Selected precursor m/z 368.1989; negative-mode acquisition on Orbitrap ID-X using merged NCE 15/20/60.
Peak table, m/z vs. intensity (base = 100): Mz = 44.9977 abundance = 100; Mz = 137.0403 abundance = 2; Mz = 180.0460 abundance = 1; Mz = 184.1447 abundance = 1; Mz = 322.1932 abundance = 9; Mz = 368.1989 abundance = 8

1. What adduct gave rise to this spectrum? [M+HCOO]-
2. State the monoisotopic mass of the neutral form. 323.2009
3. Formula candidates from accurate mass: C17H26FN3O2 (-0.6 ppm), C12H27ClFN7 (+2.0 ppm), C18H30NO2P (-2.2 ppm), C19H30ClNO (-2.8 ppm), C14H27F2N3O3 (-4.2 ppm); 9 CHNOPSFCl formulas within 5 ppm
4. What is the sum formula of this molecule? C17H26FN3O2
5. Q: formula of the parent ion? C18H27FN3O4-
6. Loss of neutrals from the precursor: CH2O2 (formic acid from the adduct) to 322.1932
7. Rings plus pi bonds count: 6
8. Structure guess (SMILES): c1(C(O)CNC(=O)NCCN(C)C2CCCC2)cccc(F)c1
